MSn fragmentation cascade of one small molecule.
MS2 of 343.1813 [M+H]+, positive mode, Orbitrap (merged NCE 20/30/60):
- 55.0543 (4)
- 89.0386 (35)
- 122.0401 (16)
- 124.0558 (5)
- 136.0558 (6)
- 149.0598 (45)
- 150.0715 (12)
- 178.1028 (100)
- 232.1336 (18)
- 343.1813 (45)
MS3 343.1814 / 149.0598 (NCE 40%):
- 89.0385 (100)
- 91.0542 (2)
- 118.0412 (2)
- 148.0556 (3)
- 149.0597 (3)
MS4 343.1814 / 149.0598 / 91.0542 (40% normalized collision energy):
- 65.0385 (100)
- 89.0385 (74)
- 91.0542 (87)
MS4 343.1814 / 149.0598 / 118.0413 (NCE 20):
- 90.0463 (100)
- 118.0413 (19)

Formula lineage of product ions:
C20H24FN2O2+, minus C11H15FN2 gives C9H9O2+, minus C2H2O2 gives C7H7+
C20H24FN2O2+, minus C11H15FN2 gives C9H9O2+, minus CH3O gives C8H6O+
formula	C20H23FN2O2
smiles	COCc1ccc(C(=O)NC2CCCN(c3ccccc3F)C2)cc1
